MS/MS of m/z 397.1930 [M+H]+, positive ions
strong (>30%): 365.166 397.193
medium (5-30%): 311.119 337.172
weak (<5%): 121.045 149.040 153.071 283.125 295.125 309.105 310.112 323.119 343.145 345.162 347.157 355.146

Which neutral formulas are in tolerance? C16H25FN8OS (+0.3 ppm), C23H25FN2O3 (+2.0 ppm), C19H34Cl2O4 (+5.8 ppm), C12H29N8O3PS (+9.2 ppm); 92 CHNOPSFCl formulas within 10 ppm. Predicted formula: C23H25FN2O3. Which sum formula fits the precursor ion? C23H26FN2O3+. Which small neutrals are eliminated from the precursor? CH4O (methanol) to 365.166. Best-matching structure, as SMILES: COC(C)(C(=O)Nc1ccc2c(c1)CCC(=O)N2CC1CC1)c1ccccc1F. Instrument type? Bruker timsTOF Pro 2. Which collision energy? 20 eV. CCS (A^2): 205.4.
